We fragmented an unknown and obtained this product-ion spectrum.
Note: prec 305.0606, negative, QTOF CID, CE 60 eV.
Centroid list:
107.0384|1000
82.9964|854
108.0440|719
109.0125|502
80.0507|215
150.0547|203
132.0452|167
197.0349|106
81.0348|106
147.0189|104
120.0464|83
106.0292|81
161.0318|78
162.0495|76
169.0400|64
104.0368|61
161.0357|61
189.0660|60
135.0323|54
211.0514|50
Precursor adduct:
[M-H]-
Monoisotopic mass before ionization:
306.0674
What's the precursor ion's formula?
C14H13N2O4S-
Key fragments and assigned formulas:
150.0547 C8H8NO2-; 120.0464 C7H6NO-; 109.0125 C6H5S-; 108.0440 C6H6NO-; 107.0384 C6H5NO-; 106.0292 C6H4NO-; 82.9964 C4H3S-; 80.0507 C5H6N-
Label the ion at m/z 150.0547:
C8H8NO2-
From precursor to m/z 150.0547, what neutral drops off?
C6H5NO2S
Formula:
C14H14N2O4S
What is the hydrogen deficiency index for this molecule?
9
Which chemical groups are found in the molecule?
carboxylic acid; amide; pyridine; thiophene
Report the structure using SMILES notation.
Cn1cc(C(=O)NC(CC(=O)O)c2cccs2)ccc1=O
Name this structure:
3-[(1-methyl-6-oxo-1,6-dihydropyridin-3-yl)formamido]-3-(thiophen-2-yl)propanoic acid
